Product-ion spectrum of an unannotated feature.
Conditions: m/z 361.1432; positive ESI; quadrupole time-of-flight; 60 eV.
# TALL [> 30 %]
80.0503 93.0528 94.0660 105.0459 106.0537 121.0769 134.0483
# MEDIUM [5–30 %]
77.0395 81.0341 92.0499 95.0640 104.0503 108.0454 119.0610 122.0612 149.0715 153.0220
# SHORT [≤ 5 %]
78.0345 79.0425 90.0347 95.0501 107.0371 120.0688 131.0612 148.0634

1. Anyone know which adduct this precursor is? [M+H]+
2. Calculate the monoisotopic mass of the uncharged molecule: 360.1353
3. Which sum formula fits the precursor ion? C18H22ClN4O2+
4. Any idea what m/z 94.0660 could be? C6H8N+
5. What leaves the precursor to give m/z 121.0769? C11H13ClN2O2
6. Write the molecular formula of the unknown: C18H21ClN4O2
7. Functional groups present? amide, aniline nitrogen, benzene ring, morpholine, pyrazole, aryl chloride
8. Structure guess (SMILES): Cn1cc(C2CC2C(=O)Nc2cccc(Cl)c2N2CCOCC2)cn1
